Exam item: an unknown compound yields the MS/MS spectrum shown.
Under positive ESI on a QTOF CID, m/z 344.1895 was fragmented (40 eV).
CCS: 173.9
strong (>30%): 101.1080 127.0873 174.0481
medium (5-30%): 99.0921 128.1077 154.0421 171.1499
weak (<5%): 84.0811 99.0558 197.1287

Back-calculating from [M+H]+, 344.1895 - 1.0073 yields a neutral mass of 343.1822 Da.
formula_candidates=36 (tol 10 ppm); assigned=C15H23F2N5O2; error=+0.7 ppm; rdbe=6
Subformula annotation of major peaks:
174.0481 C6H6F2N3O+, loss of C9H18N2O
171.1499 C9H19N2O+, loss of C6H5F2N3O
128.1077 C7H14NO+, loss of C8H10F2N4O
127.0873 C6H11N2O+, loss of C9H13F2N3O
101.1080 C5H13N2+, loss of C10H11F2N3O2
99.0921 C5H11N2+, loss of C10H13F2N3O2
99.0558 C4H7N2O+, loss of C11H17F2N3O
Fragment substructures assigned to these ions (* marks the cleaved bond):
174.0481 *C(=O)Nc1ccn(CC(F)F)n1
171.1499 *N1CCCN(C(=O)C(C)C)CC1
101.1080 *N1CCCN(*)CC1
99.0921 *N1CCCN(*)CC1
Confirmed: CC(C)C(=O)N1CCCN(C(=O)Nc2ccn(CC(F)F)n2)CC1 (C15H23F2N5O2).
